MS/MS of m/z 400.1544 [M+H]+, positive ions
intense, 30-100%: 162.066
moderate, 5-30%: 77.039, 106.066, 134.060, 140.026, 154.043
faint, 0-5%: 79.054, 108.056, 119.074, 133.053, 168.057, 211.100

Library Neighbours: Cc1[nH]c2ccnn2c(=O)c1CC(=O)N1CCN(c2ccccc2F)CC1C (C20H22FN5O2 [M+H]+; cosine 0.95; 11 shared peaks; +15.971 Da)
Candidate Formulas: C19H27Cl2N3O2 (-2.3 ppm), C20H22ClN5O2 (+2.3 ppm), C16H20F3N7S (+4.6 ppm), C20H27F2NOS2 (-7.7 ppm), C20H27ClFNO2S (+9.1 ppm); 116 CHNOPSFCl formulas within 10 ppm
Formula: C20H22ClN5O2
Fragments: 168.057 C9H11ClN+; 162.066 C8H8N3O+; 154.043 C8H9ClN+; 140.026 C7H7ClN+; 108.056 C5H6N3+; 106.066 C7H8N+; 79.054 C6H7+; 77.039 C6H5+
Smiles: Cc1[nH]c2ccnn2c(=O)c1CC(=O)N1CCCN(c2ccccc2Cl)CC1
Instrument: Bruker timsTOF Pro 2
Collision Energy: 60 eV
Ccs: 185.4
